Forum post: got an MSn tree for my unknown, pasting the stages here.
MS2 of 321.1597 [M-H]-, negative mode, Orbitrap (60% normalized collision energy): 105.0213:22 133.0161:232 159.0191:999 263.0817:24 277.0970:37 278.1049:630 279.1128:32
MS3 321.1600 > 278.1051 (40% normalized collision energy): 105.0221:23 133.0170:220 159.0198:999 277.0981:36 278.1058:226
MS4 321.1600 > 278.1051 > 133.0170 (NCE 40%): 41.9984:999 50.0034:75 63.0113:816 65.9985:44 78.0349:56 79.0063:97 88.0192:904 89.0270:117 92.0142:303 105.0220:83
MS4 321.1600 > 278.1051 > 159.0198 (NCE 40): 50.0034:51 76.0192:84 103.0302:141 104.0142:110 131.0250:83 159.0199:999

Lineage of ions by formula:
C20H21N2O2- -(C3H7)-> C17H14N2O2- -(C9H11)-> C8H3N2O2-
formula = C20H22N2O2
smiles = CC(C)c1ccc(-c2nc(=O)n(C(C)C)c3ccc(O)cc23)cc1
